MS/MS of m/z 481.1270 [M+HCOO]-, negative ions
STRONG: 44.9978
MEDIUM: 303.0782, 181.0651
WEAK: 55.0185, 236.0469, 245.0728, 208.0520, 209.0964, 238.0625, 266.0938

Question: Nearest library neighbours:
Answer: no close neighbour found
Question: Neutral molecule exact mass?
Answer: 436.1289
Question: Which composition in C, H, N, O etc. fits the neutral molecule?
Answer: C22H25ClO7
Question: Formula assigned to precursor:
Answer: C23H26ClO9-
Question: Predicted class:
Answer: Benzenoids > Benzene and substituted derivatives > Diphenylmethanes
Question: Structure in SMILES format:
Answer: CCOc1ccc(Cc2cc(C34OCC(CO)(O3)C(O)C(O)C4O)ccc2Cl)cc1
Question: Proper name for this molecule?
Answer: Ertugliflozin
Question: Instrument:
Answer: Orbitrap ID-X
Question: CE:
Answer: NCE 60
